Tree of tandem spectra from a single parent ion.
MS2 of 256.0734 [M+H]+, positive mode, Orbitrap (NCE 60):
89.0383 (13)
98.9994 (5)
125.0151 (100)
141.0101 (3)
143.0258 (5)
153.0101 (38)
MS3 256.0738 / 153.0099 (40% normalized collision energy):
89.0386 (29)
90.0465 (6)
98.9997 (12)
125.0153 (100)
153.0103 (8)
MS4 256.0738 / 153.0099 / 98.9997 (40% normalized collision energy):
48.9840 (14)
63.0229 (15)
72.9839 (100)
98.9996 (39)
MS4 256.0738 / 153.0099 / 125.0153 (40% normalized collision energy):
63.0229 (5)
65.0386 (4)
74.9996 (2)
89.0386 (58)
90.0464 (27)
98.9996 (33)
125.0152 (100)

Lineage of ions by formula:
C12H15ClNO3+, minus C4H9NO2 gives C8H6ClO+, minus C3H2O gives C5H4Cl+
C12H15ClNO3+, minus C4H9NO2 gives C8H6ClO+, minus CO gives C7H6Cl+
Q: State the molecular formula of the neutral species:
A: C12H14ClNO3
Q: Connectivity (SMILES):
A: Cc1cc(Cl)ccc1C(=O)NC(C)CC(=O)O
